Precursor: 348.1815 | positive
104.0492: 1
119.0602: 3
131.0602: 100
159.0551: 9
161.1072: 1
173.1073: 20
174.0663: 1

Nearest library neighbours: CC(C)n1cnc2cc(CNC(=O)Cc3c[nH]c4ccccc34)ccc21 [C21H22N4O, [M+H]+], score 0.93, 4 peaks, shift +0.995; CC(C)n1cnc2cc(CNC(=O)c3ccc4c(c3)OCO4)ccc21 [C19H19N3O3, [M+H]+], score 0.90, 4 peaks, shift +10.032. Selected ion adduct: [M+H]+. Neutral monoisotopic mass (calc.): 347.1746. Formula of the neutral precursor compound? C20H21N5O. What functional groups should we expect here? amide; benzene ring; imidazole; pyrazole. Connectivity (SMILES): CC(C)n1cnc2cc(CNC(=O)c3nn(C)c4ccccc34)ccc21. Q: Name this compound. 1-METHYL-N-{[1-(PROPAN-2-YL)-1H-1,3-BENZODIAZOL-5-YL]METHYL}-1H-INDAZOLE-3-CARBOXAMIDE. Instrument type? Orbitrap ID-X. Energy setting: 60% (normalized).
